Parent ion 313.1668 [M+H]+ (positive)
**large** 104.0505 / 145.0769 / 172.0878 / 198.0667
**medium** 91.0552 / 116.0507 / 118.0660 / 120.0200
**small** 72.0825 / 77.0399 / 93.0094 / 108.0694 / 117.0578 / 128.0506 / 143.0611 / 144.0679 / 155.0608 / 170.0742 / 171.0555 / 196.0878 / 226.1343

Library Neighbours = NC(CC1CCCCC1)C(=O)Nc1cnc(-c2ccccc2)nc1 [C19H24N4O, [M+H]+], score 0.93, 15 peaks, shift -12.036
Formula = C17H20N4O2
Diagnostic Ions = 77.0399 = phenyl
Rdbe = 10
Smiles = CCCC(NC(C)=O)C(=O)Nc1cnc(-c2ccccc2)nc1
Instrument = Bruker timsTOF Pro 2
Collision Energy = 60 eV
Ccs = 181.6
